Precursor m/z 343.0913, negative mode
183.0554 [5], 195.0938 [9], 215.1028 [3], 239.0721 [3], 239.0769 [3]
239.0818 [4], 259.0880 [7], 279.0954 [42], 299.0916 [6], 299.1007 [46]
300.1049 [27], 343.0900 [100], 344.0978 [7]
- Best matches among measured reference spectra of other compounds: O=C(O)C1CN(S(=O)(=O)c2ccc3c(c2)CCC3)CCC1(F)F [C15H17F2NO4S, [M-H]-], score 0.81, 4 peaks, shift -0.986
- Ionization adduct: [M-H]-
- Candidate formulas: C15H15F3N2O4 (+0.5 ppm), C16H16F4N2S (+4.5 ppm), C10H22ClFN6S2 (-9.9 ppm); 95 CHNOPSFCl formulas within 10 ppm
- Top-ranked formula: C15H15F3N2O4
- Which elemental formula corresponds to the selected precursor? C15H14F3N2O4-
- Determine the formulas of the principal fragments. 299.1007 C14H14F3N2O2-, 279.0954 C14H13F2N2O2-, 259.0880 C14H12FN2O2-, 239.0818 C14H11N2O2-
- Give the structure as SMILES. O=C(O)c1ccc(C(=O)NC2CCCN(CC(F)(F)F)C2=O)cc1
- Best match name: 4-{[2-oxo-1-(2,2,2-trifluoroethyl)piperidin-3-yl]carbamoyl}benzoic acid
- Instrument: Bruker timsTOF Pro 2
- Which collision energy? 20 eV
- CCS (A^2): 206.1
